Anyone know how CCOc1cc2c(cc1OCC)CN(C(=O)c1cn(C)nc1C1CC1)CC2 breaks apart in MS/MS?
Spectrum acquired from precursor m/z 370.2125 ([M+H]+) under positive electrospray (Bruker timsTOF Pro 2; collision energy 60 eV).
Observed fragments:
77.0392 12 = C6H5+ / 80.0501 71 / 92.0500 12 = C6H6N+ / 93.0508 33 / 94.0658 78 / 95.0629 14 / 105.0457 17 = C6H5N2+ / 106.0543 27 = C6H6N2+ / 108.0450 21 / 121.0766 100 = C7H9N2+ /
123.0561 37 = C6H7N2O+ / 149.0710 60 = C8H9N2O+
